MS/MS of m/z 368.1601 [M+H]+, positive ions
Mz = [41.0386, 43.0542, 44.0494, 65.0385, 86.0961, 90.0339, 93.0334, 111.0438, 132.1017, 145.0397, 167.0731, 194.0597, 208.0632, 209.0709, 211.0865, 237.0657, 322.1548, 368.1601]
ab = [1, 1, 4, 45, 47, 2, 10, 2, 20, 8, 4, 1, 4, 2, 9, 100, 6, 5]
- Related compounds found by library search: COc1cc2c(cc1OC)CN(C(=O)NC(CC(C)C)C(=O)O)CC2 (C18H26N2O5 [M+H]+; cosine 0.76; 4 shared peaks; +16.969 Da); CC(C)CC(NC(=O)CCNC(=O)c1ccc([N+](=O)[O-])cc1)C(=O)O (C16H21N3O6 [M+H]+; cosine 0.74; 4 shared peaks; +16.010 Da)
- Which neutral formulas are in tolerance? C12H22F5N3O4 (-0.6 ppm), C20H21N3O4 (-1.0 ppm), C13H27ClN5O3P (-3.2 ppm), C10H22ClF4N7O (+4.8 ppm); 38 CHNOPSFCl formulas within 5 ppm
- Suggest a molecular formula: C20H21N3O4
- Major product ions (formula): 322.1548 C19H20N3O2+; 237.0657 C14H9N2O2+; 211.0865 C13H11N2O+; 145.0397 C8H5N2O+; 132.1017 C6H14NO2+; 93.0334 C6H5O+; 86.0961 C5H12N+; 65.0385 C5H5+
- Moieties: carboxylic acid; urea; benzene ring
- Propose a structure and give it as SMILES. CC(C)CC(NC(=O)Nc1cccc(-c2nc3ccccc3o2)c1)C(=O)O
- Instrument: Orbitrap ID-X, MSn scans merged into one pseudo-MS2
- Energy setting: merged NCE 20/30/40/60
